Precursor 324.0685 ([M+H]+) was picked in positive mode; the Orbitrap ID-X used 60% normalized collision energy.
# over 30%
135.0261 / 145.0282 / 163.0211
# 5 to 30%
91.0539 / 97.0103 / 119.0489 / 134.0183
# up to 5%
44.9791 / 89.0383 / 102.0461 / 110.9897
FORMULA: C18H13NO3S
SMILES: O=C(NCc1cc(-c2ccco2)cs1)c1cc2ccccc2o1
